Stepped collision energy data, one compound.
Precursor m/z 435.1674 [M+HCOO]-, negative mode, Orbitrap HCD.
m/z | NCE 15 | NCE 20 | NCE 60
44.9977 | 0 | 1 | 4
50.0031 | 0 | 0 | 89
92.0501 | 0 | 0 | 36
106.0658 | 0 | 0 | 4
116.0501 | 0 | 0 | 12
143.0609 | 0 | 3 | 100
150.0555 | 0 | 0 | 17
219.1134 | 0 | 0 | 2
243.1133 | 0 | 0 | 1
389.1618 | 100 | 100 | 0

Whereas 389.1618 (C22H21N4O3-) is the most intense fragment under gentle conditions, 143.0609 (C9H7N2-) prevails under harsh ones.
{"fragments": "389.1618 C22H21N4O3-; 143.0609 C9H7N2-; 116.0501 C8H6N-; 50.0031 C3N-", "formula": "C22H22N4O3", "smiles": "c1c(C(=O)Nc2cccc(C(=O)N3CCOCC3)c2C)cnn1-c1ccccc1"}
